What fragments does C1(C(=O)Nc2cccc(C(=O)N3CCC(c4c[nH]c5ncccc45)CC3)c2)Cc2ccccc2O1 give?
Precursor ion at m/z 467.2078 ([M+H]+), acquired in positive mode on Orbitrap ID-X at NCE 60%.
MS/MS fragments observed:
[91.0542,9] <C7H7+>; [92.0494,5] <C6H6N+>; [110.0600,6] <C6H8NO+>; [119.0491,15] <C8H7O+>; [119.0602,9] <C7H7N2+>; [120.0443,17] <C7H6NO+>; [132.0443,30] <C8H6NO+>; [146.0236,11] <C8H4NO2+>; [147.0440,17] <C9H7O2+>; [165.0699,17]; [167.0729,46] <C12H9N+>; [167.0862,10]; [168.0808,6] <C12H10N+>; [170.0600,12] <C11H8NO+>; [182.0965,21] <C13H12N+>; [192.0807,23] <C14H10N+>; [210.0914,23] <C14H12NO+>; [220.0759,8] <C15H10NO+>; [238.0863,12] <C15H12NO2+>; [266.0811,100] <C16H12NO3+>
